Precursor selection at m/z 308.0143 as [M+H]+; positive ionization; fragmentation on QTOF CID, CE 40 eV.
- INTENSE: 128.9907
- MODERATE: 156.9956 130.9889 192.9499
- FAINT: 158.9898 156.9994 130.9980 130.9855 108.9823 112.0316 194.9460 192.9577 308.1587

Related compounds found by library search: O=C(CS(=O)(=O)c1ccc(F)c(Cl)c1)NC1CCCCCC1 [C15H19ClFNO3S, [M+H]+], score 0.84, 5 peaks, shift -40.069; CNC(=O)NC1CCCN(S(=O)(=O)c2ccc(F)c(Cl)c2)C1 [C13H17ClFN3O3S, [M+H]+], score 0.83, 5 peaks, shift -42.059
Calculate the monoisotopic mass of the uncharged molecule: 307.0081
Deduce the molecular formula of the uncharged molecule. C11H11ClFNO4S
Formula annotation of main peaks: 156.9994 C6H4FNOS+; 130.9980 C5H4FOS+; 128.9907 C6H3ClF+
Assigned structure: O=C(O)C1CCCN1S(=O)(=O)c1ccc(F)c(Cl)c1
